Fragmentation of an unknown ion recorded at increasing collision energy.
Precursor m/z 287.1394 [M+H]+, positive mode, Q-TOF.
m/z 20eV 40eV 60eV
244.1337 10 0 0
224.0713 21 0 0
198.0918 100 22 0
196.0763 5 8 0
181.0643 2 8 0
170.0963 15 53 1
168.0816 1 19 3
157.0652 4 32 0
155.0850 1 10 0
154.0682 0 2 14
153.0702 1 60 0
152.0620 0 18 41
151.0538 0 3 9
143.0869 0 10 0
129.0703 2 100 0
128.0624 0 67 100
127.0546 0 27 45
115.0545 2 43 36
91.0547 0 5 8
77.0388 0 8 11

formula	C16H18N2O3
smiles	CCOC(=O)C1=C(C)NC(=O)NC1C=Cc1ccccc1
name	ethyl 6-methyl-2-oxo-4-(2-phenylethenyl)-1,2,3,4-tetrahydropyrimidine-5-carboxylate
